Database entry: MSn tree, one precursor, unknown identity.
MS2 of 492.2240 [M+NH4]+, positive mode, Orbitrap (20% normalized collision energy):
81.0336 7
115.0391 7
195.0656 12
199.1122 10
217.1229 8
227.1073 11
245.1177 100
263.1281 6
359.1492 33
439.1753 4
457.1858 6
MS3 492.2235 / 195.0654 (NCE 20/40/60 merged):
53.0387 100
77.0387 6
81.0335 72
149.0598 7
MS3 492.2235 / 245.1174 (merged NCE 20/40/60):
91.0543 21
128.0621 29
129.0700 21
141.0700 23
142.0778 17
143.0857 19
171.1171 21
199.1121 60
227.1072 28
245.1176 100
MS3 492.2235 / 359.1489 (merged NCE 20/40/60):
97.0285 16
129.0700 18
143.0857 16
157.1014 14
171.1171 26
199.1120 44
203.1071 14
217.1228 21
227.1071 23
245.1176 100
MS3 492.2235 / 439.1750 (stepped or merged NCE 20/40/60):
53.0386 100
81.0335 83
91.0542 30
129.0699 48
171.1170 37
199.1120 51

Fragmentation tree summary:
C25H34NO9+, minus C15H23NO5 gives C10H11O4+
C25H34NO9+, minus C10H17NO6 gives C15H17O3+
C25H34NO9+, minus C5H11NO3 gives C20H23O6+
C25H34NO9+, minus H7NO2 gives C25H27O7+
Formula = C25H30O9
Smiles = C12CC(=O)C(C)C1C1OC(=O)C(=C)C1C(OC(=O)C(=CCO)COC(=O)C(C)=CCO)CC2=C
